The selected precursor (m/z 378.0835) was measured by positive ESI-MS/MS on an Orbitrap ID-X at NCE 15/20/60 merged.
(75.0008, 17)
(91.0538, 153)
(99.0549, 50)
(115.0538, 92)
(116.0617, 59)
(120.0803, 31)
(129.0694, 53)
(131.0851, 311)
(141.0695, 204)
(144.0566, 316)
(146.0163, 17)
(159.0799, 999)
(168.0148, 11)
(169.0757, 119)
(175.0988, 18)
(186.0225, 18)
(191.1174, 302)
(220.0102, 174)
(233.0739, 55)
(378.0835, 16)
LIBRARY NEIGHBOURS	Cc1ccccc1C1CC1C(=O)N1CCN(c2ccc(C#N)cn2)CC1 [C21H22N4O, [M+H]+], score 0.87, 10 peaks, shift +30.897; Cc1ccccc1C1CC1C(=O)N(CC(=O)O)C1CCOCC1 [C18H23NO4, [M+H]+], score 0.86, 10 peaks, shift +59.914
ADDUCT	[M+H]+
FORMULA	C18H17ClFN3OS
PRECURSOR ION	C18H18ClFN3OS+
FRAGMENTS	191.1174 C11H15N2O+; 159.0799 C11H11O+; 131.0851 C10H11+
DIAGNOSTIC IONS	91.0538 = benzyl/tropylium
CLASS	Benzene and substituted derivatives / Halobenzenes
SMILES	C1(C(=O)NNC(=S)Nc2ccc(F)c(Cl)c2)CC1c1ccc(C)cc1
